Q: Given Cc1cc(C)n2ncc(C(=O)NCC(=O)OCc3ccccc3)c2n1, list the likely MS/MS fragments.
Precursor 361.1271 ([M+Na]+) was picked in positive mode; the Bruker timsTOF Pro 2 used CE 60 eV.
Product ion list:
91.0545, int 100 C7H7+
174.0656, int 24 C9H8N3O+
174.0605, int 8
120.0627, int 4
171.0961, int 4
119.0321, int 4
141.0516, int 3
92.0489, int 3
147.0224, int 3
222.1066, int 2
131.0600, int 2 C8H7N2+
157.0636, int 2
